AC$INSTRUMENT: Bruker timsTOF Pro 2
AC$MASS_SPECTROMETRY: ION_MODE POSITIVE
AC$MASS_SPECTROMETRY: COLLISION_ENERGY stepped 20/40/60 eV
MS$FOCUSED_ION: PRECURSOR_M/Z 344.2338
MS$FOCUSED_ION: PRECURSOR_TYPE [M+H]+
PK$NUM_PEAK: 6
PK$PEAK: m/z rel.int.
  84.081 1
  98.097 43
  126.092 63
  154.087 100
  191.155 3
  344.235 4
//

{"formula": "C20H29N3O2", "smiles": "Cc1cccc(NC2CCN(C(=O)CN3CCCCCC3=O)CC2)c1"}
